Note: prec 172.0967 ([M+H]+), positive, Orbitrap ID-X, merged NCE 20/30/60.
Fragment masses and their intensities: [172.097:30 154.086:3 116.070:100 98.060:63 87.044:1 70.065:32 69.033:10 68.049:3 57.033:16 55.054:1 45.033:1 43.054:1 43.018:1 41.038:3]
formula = C8H13NO3
smiles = O=C(CC)N1CCC(C(=O)O)C1
